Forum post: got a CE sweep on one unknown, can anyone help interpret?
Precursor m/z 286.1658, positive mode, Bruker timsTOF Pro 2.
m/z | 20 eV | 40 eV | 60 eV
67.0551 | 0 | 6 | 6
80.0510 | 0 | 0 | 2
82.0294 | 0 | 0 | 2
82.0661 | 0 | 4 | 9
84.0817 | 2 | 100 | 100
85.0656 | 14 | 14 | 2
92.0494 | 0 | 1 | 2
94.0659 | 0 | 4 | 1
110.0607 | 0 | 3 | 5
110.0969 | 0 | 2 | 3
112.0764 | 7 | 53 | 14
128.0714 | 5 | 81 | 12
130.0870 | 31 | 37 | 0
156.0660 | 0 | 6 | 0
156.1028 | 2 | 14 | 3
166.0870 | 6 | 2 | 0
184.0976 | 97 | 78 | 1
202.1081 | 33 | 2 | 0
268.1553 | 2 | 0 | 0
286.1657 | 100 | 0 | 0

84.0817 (C5H10N+) becomes the base peak at high energy, while 286.1657 (C14H24NO5+) holds that role at low energy.
Adduct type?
[M+H]+
Top-ranked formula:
C14H23NO5
Inferred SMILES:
O=C(O)C1CCCN(C(=O)CCOCC2CCCO2)C1
